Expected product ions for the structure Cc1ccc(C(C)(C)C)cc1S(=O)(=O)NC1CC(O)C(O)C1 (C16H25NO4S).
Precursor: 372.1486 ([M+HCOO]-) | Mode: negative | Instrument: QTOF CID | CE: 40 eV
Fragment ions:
162.129 (36), 211.081 (30, C11H15O2S-), 226.091 (999, C11H16NO2S-), 252.108 (315, C13H18NO2S-), 326.144 (974, C16H24NO4S-)
